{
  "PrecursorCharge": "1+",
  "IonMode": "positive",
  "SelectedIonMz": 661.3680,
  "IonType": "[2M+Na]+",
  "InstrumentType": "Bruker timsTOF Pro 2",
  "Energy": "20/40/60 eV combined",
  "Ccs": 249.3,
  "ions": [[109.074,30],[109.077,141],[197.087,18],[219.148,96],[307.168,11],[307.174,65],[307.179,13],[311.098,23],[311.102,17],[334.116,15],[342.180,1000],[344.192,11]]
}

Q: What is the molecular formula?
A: C17H25N3O3
Q: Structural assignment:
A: O=C(CC1CCN(C(=O)NCc2ccoc2)CC1)N1CCCC1
